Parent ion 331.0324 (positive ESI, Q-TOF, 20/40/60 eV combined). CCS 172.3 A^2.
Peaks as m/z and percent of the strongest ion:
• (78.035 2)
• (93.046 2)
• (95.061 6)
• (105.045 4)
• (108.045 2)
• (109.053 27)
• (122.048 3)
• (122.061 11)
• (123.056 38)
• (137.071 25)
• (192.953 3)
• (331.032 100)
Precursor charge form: [M+H]+. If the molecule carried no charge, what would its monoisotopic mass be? 330.0241. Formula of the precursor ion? C13H13ClFN2O3S+. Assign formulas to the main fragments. 137.071 C7H9N2O+; 105.045 C6H5N2+; 95.061 C5H7N2+. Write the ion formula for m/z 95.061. C5H7N2+. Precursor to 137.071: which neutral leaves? C6H4ClFO2S. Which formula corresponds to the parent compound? C13H12ClFN2O3S. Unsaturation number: 8. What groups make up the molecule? methoxy, sulfonamide, benzene ring, pyridine, aryl fluoride, aryl chloride. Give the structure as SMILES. COc1ccc(CNS(=O)(=O)c2ccc(F)cc2Cl)cn1. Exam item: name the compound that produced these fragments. 2-chloro-4-fluoro-N-[(6-methoxypyridin-3-yl)methyl]benzene-1-sulfonamide.
